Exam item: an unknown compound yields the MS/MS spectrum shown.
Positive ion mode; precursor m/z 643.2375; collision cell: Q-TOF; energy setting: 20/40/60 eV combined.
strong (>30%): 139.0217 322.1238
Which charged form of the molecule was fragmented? [2M+H]+
Which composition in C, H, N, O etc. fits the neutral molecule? C15H19N3O3S
Elucidated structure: C1(c2nc(C)no2)CC(OC)CN1C(=O)c1cc(C)sc1C
